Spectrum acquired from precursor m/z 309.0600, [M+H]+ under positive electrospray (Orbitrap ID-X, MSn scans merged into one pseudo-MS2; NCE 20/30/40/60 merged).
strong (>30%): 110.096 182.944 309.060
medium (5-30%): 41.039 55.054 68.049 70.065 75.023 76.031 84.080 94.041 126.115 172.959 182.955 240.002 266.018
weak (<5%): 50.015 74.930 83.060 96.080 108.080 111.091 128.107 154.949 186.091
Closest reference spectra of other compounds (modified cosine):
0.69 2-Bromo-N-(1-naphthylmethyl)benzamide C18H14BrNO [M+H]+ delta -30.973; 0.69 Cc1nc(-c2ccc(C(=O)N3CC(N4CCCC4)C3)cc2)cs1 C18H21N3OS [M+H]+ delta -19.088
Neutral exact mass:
308.0524
What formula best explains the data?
C14H17BrN2O
Key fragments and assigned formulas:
182.944 C7H4BrO+, 110.096 C7H12N+, 76.031 C6H4+
SMILES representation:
O=C(c1ccccc1Br)N1CC(N2CCCC2)C1
